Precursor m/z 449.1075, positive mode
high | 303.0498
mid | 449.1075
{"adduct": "[M+H]+", "formula": "C21H20O11", "neutral_losses": "C6H10O4 (an anhydro-deoxyhexose) to 303.0498", "class": "Phenylpropanoids and polyketides / Flavonoids", "np_class": "Shikimates and Phenylpropanoids > Flavonoids", "smiles": "CC1OC(Oc2cc(O)c3c(=O)c(O)c(-c4ccc(O)c(O)c4)oc3c2)C(O)C(O)C1O", "name": "Vincetoxicoside B", "instrument": "Orbitrap ID-X", "collision_energy": "15% (normalized)"}
